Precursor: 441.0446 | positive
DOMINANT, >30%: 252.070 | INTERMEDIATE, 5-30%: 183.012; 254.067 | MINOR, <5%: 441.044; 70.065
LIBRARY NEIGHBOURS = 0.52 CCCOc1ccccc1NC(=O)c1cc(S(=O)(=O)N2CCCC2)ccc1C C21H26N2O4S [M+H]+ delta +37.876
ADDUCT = [M+H]+
CANDIDATE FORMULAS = C14H13Cl2F3N6O3 (-1.1 ppm), C19H18Cl2N2O4S (+2.0 ppm), C24H15Cl2FO3 (-2.1 ppm), C12H12ClF3N8O3S (-4.6 ppm), C30H10ClFO (-7.0 ppm); 382 CHNOPSFCl formulas within 10 ppm
FORMULA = C19H18Cl2N2O4S
FRAGMENTS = 252.070 C12H14NO3S+; 183.012 C8H7O3S+; 70.065 C4H8N+
SMILES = O=C(Nc1cc(Cl)ccc1Cl)C1CCCN1S(=O)(=O)c1ccc2c(c1)CCO2
INSTRUMENT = Bruker timsTOF Pro 2
COLLISION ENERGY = 20 eV
CCS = 192.8
